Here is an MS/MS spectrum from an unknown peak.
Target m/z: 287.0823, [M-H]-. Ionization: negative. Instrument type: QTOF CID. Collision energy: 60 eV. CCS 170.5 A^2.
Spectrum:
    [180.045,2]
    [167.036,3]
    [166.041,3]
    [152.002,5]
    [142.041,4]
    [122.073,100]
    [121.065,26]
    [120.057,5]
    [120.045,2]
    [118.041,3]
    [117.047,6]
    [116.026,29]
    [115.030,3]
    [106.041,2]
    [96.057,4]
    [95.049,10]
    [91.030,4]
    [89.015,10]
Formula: C13H13ClN6
Smiles: Cc1nc(C2CCN(c3ncc(C#N)cc3Cl)C2)n[nH]1
